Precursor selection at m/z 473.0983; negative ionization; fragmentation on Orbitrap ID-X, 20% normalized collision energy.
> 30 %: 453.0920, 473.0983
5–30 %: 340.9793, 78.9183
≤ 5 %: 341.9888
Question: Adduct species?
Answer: [M-H]-
Question: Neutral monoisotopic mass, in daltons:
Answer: 474.1067
Question: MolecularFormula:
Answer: C22H24BrFN4O2
Question: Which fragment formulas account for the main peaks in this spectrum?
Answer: 453.0920 C22H22BrN4O2-, 340.9793 C15H8BrN3O2-, 78.9183 Br-
Question: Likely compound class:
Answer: Benzodiazines
Question: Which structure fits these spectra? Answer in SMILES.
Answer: COc1cc2c(Nc3ccc(Br)cc3F)ncnc2cc1OCC1CCN(C)CC1
Question: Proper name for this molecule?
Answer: Vandetanib
